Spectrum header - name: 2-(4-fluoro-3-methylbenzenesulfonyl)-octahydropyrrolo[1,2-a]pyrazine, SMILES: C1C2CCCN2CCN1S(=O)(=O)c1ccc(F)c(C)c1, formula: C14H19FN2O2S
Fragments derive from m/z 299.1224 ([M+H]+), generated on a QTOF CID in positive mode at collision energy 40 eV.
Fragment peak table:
dominant (>30%): 84.082 [C5H10N+]
intermediate (5-30%): 81.058 [C5H7N+]; 82.066 [C5H8N+]; 125.108 [C7H13N2+]
minor (<5%): 96.082 [C6H10N+]; 97.089 [C6H11N+]; 126.115 [C7H14N2+]; 299.124 [C14H20FN2O2S+]
CCS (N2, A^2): 166.5
